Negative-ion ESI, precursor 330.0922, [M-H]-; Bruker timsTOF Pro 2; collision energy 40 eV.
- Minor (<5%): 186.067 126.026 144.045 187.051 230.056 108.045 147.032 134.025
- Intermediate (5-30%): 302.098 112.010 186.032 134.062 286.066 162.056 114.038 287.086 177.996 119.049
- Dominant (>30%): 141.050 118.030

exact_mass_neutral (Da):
331.0991
Possible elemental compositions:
C9H23ClN5O2PS (-1.2 ppm), C16H17N3O3S (+1.3 ppm), C12H23ClFNO4S (-7.7 ppm), C16H14FN3O4 (+8.0 ppm); 66 CHNOPSFCl formulas within 10 ppm
From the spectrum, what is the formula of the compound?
C16H17N3O3S
Fragmentation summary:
302.098 C15H16N3O2S-, 286.066 C14H12N3O2S-, 162.056 C9H8NO2-, 141.050 C6H9N2S-, 134.062 C8H8NO-, 118.030 C7H4NO-, 114.038 C5H8NS-, 112.010 C4H4N2S-
What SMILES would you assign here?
s1c(NC(=O)c2cccc3c2OC(C)C(=O)N3)nc(CC)c1C
Molecule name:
N-(4-ethyl-5-methyl-1,3-thiazol-2-yl)-2-methyl-3-oxo-3,4-dihydro-2H-1,4-benzoxazine-8-carboxamide
